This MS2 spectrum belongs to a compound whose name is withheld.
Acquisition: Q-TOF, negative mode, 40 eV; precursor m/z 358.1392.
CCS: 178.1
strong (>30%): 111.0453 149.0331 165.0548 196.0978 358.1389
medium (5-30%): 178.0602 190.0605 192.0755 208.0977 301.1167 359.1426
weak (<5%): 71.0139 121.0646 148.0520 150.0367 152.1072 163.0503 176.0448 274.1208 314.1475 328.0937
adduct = [M-H]-
formula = C16H20F3N3O3
smiles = CN(Cc1cn(C)nc1C(F)(F)F)C(=O)C1CC2(CC(C(=O)O)C2)C1
